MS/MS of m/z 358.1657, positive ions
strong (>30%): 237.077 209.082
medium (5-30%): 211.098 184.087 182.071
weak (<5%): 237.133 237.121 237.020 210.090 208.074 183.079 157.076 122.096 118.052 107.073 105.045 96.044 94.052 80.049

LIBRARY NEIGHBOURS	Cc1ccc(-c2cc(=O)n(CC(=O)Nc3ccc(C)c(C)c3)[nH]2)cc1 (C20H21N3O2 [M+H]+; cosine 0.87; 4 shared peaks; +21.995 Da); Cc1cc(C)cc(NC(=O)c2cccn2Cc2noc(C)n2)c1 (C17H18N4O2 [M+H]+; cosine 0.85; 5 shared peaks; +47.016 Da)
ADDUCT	[M+H]+
CANDIDATE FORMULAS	C13H29ClN3O4P (0.0 ppm), C21H19N5O (-1.5 ppm), C20H23NO5 (+2.2 ppm), C10H21F6N5O2 (-4.3 ppm), C18H20FN5O2 (-4.7 ppm); 26 CHNOPSFCl formulas within 5 ppm
FORMULA	C21H19N5O
FRAGMENTS	237.077 C13H9N4O+, 211.098 C12H11N4+, 209.082 C12H9N4+, 122.096 C8H12N+, 118.052 C7H6N2+
SMILES	c1cnccc1-c1nc2ccccn2c1NC(=O)Nc1ccc(C)c(C)c1
NAME	1-(3,4-DIMETHYLPHENYL)-3-[2-(PYRIDIN-4-YL)IMIDAZO[1,2-A]PYRIDIN-3-YL]UREA
INSTRUMENT	Orbitrap ID-X
COLLISION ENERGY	NCE 60
